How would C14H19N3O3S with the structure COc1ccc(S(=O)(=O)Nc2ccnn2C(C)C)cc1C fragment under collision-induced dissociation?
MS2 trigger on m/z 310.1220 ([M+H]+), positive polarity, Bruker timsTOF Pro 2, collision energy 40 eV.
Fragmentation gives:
BIG PEAKS, 30-100%: 91.0549 [C7H7+], 121.0653 [C8H9O+], 122.0730, 175.0871, 187.0745, 202.0979
MID-SIZE PEAKS, 5-30%: 83.0486, 137.0601
CCS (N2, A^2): 174.5
